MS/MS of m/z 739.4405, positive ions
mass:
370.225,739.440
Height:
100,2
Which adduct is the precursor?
[2M+H]+
Exact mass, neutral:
369.2165
Give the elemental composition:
C20H27N5O2
MS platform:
Bruker timsTOF Pro 2
Collision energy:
20 eV
Collision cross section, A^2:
293.3
